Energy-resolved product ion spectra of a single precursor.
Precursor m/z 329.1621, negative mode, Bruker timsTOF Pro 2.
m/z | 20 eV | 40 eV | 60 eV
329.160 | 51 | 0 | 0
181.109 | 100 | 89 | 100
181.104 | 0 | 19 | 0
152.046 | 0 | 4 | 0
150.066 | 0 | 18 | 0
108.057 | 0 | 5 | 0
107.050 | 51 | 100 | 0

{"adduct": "[M-H]-", "formula": "C17H22N4O3", "smiles": "Cc1ccccc1OCC(=O)N(C)CC1OCCC1c1ncn[nH]1", "name": "N-methyl-2-(2-methylphenoxy)-N-{[(2S,3S)-3-(1H-1,2,4-triazol-5-yl)oxolan-2-yl]methyl}acetamide"}
